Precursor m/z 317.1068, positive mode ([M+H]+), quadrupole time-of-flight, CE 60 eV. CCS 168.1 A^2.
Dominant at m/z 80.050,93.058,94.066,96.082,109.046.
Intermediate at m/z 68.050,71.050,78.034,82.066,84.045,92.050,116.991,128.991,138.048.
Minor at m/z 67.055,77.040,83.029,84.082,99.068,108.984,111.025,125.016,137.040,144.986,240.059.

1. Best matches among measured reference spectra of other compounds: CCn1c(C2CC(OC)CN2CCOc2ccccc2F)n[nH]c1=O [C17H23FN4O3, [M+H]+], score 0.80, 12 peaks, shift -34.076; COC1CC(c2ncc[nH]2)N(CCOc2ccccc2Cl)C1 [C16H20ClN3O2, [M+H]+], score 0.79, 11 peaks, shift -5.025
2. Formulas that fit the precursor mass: C11H21FO7S (+1.0 ppm), C14H18ClFN2O3 (+1.7 ppm), C12H18Cl2N6 (+8.0 ppm), C13H15F3N4S (+8.1 ppm), C11H22ClFN2O3S (-9.0 ppm); 59 CHNOPSFCl formulas within 10 ppm
3. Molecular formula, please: C14H18ClFN2O3
4. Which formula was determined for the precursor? C14H19ClFN2O3+
5. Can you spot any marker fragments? 109.046 = fluorobenzyl
6. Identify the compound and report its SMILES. COC1CC(C(N)=O)N(CCOc2ccc(F)cc2Cl)C1
